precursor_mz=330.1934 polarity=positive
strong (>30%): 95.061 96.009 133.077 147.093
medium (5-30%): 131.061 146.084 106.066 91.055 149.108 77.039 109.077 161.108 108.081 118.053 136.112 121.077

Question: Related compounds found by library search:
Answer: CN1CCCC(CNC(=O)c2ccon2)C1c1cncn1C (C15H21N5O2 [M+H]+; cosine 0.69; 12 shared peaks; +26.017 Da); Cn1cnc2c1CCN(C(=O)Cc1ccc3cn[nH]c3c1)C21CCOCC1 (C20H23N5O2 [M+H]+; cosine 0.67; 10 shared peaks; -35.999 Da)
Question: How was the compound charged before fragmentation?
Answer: [M+H]+
Question: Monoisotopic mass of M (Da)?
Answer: 329.1852
Question: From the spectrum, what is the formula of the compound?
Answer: C17H23N5O2
Question: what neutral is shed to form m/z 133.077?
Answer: C9H15N3O2
Question: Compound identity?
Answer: N-{[(2R,3S)-1-cyclopropyl-2-(1-methyl-1H-pyrazol-5-yl)piperidin-3-yl]methyl}-1,2-oxazole-3-carboxamide
Question: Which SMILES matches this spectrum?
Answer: Cn1nccc1C1C(CNC(=O)c2ccon2)CCCN1C1CC1
Question: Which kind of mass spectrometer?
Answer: Bruker timsTOF Pro 2
Question: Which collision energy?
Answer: 60 eV
Question: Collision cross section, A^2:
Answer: 177.9
